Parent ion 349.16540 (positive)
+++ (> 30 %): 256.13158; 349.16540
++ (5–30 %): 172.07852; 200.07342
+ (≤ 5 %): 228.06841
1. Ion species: [M+H]+
2. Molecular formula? C20H20N4O2
3. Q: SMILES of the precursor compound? CCCn1cnc2ccc(-c3noc(C(C)Oc4ccccc4)n3)cc21
4. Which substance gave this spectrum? 6-[5-(1-PHENOXYETHYL)-1,2,4-OXADIAZOL-3-YL]-1-PROPYL-1H-1,3-BENZODIAZOLE
5. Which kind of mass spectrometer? Orbitrap ID-X
6. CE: NCE 20
